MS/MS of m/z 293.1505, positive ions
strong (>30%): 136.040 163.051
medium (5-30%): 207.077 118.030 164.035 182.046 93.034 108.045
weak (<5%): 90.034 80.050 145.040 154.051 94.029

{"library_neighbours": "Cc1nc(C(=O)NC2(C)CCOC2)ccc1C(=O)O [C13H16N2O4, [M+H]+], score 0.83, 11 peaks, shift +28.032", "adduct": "[M+H]+", "formula": "C15H20N2O4", "smiles": "Cc1nc(C(=O)NCCOC2CCCC2)ccc1C(=O)O", "instrument": "Bruker timsTOF Pro 2", "collision_energy": "40 eV", "ccs": "173.8"}
